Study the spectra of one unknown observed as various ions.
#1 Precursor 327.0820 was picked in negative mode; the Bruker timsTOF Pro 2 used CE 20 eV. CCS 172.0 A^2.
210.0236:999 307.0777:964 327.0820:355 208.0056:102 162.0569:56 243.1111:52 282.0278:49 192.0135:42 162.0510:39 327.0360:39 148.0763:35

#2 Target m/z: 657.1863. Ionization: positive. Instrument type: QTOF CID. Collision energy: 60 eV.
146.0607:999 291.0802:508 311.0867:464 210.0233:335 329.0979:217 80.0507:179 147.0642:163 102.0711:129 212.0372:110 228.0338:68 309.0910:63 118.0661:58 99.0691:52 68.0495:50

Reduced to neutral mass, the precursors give 328.0893 from 327.0820 as [M-H]-, 328.0895 from 657.1863 as [2M+H]+.
Formula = C14H17FN2O4S
Fragments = from the [2M+H]+ precursor, 118.0661 C5H9FNO+, 102.0711 C5H9FN+, 68.0495 C4H6N+
Smiles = S(=O)(=O)(c1ccc2c(c1)C(=O)NCC2)N1CC(F)CC1CO
